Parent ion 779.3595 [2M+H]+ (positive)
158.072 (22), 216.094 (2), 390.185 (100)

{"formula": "C21H20FN7", "precursor_ion": "C42H41F2N14+", "fragments": "390.185 C21H21FN7+, 158.072 C9H8N3+", "smiles": "Fc1ccc(-c2nnc3n2CC(NCc2ccc(-n4cncn4)cc2)CC3)cc1", "instrument": "Bruker timsTOF Pro 2", "collision_energy": "stepped 20/40/60 eV", "ccs": "260.3"}
